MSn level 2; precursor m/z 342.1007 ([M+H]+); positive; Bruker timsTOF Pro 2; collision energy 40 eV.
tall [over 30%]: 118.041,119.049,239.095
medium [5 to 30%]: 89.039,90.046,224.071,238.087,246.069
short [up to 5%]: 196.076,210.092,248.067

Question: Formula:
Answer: C18H16ClN3O2
Question: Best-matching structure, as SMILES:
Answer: COc1ccc(Cl)c(NC(=O)c2ccc(Cn3ccnc3)cc2)c1
